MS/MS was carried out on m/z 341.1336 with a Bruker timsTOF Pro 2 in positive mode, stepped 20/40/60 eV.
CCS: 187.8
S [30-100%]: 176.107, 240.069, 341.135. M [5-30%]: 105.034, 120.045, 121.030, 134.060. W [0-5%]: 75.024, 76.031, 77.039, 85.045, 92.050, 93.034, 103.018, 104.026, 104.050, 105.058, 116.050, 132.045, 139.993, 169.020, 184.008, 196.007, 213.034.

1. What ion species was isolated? [M+H]+
2. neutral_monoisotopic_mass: 340.1257
3. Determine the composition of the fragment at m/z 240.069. C11H14NO3S+
4. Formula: C16H21FN2O3S
5. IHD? 7
6. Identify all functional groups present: amide; sulfonamide; benzene ring
7. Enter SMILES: CC(C)CNS(=O)(=O)c1ccc(C(=O)N2CCC=C(F)C2)cc1
